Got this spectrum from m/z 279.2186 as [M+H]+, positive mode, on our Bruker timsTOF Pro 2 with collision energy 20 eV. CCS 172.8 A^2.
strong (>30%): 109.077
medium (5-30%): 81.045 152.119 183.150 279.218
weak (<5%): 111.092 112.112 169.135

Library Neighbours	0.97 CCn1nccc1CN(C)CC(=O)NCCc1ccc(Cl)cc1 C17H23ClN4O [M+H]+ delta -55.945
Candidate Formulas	C12H27FN4O2 (-1.7 ppm), C15H26N4O (+2.4 ppm), C14H31ClN2O (-4.2 ppm), C14H30O5 (+7.2 ppm); 7 CHNOPSFCl formulas within 10 ppm
Formula	C15H26N4O
Fragments	183.150 C10H19N2O+; 152.119 C8H14N3+; 109.077 C6H9N2+; 81.045 C4H5N2+
Groups	amide, tertiary amine, pyrazole
Smiles	CN(CC(=O)NC1CCCCC1)Cc1ccnn1CC
